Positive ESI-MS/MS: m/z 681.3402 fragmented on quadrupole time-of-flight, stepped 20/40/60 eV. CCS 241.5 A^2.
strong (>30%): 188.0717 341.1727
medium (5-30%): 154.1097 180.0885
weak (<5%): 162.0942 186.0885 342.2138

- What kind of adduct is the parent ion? [2M+H]+
- what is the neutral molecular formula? C17H20N6O2
- Annotate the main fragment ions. 341.1727 C17H21N6O2+, 188.0717 C11H10NO2+, 180.0885 C7H10N5O+, 154.1097 C6H12N5+
- Unsaturation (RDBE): 11
- What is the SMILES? CCOc1ccc2cc(C(=O)N3CCCC(c4nnn[nH]4)C3)[nH]c2c1
- Assigned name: 6-ethoxy-2-[3-(1H-1,2,3,4-tetrazol-5-yl)piperidine-1-carbonyl]-1H-indole
